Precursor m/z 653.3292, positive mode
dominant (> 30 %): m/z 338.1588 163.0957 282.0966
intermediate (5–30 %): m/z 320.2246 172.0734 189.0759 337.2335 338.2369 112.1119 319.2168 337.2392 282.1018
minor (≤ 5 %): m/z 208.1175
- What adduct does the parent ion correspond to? [2M+Na]+
- Molecular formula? C16H21N5O2
- Assign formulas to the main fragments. 338.1588 C16H21N5NaO2+; 282.0966 C12H13N5NaO2+; 208.1175 C7H15N5NaO+; 189.0759 C7H10N4NaO+; 172.0734 C9H11NNaO+; 163.0957 C6H12N4Na+
- Write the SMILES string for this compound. CC(C)(C)n1cnc(NC(=O)NC2c3ccccc3CC2O)n1
- Instrument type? Bruker timsTOF Pro 2
- CE: 60 eV
- CCS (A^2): 266.7
